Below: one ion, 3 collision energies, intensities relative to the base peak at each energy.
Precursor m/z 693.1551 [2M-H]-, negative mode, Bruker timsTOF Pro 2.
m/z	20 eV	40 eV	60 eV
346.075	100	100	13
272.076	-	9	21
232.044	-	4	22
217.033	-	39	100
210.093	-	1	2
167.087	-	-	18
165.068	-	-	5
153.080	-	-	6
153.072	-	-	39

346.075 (C17H16NO5S-) is most intense at low collision energy but is overtaken by 217.033 (C12H9O2S-) at high collision energy.
Formula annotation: C17H17NO5S. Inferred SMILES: O=C(O)C1(NS(=O)(=O)c2ccccc2-c2ccccc2)CCOC1.
